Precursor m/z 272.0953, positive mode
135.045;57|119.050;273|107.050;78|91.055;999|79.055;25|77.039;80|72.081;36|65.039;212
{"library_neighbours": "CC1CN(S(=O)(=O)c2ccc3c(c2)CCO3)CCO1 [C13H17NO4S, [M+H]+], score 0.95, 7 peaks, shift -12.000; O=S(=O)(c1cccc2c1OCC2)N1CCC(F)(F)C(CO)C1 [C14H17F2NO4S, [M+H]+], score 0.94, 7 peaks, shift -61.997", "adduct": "[M+H]+", "neutral_mass": "271.0878", "formula": "C12H17NO4S", "fragments": "119.050 C8H7O+; 91.055 C7H7+; 65.039 C5H5+", "name": "N-ethyl-N-(2-hydroxyethyl)-2,3-dihydro-1-benzofuran-5-sulfonamide", "smiles": "CCN(CCO)S(=O)(=O)c1ccc2c(c1)CCO2", "instrument": "Bruker timsTOF Pro 2", "collision_energy": "60 eV", "ccs": "155.4"}
